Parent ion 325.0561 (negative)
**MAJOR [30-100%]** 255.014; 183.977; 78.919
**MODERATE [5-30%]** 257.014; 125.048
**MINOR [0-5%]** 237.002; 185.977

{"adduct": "[M-H]-", "formula": "C14H19BrN2O2", "diagnostic_ions": "78.919 = bromide", "smiles": "Cc1cc(Br)ccc1NC(=O)CN(C)C(=O)C(C)C", "instrument": "Bruker timsTOF Pro 2", "collision_energy": "40 eV", "ccs": "171.3"}
